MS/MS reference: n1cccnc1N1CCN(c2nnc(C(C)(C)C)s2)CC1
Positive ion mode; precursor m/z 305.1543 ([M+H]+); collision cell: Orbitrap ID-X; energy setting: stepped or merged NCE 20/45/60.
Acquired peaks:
big peaks (>30%) at m/z 122.0711, 305.1546.
mid-size peaks (5-30%) at m/z 128.0275, 148.0868, 184.0903.
small peaks (<5%) at m/z 57.0698, 80.0493, 95.0602, 97.0395, 133.0634, 141.0480, 169.0668, 171.0554.
